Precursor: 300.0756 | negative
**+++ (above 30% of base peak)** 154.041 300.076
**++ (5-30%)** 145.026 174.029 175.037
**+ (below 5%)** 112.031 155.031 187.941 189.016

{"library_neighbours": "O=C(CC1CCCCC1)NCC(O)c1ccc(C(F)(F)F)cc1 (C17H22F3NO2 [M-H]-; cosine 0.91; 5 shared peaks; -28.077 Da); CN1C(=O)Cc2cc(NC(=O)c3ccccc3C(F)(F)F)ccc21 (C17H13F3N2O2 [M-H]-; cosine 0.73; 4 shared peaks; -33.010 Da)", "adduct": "[M-H]-", "candidate_formulas": "C12H16ClN3O4 (-0.2 ppm), C16H10F3N3 (+0.6 ppm), C11H8FN9O (-2.4 ppm), C13H11F4N3O (-3.2 ppm); 20 CHNOPSFCl formulas within 5 ppm", "formula": "C13H11F4N3O", "precursor_ion": "C13H10F4N3O-", "rdbe": "8", "groups": "alcohol; benzene ring; pyrimidine; trifluoromethyl; aryl fluoride", "name": "2-[(5-fluoropyrimidin-2-yl)amino]-1-[4-(trifluoromethyl)phenyl]ethan-1-ol", "smiles": "OC(CNc1ncc(F)cn1)c1ccc(C(F)(F)F)cc1", "instrument": "Orbitrap ID-X", "collision_energy": "20% (normalized)"}
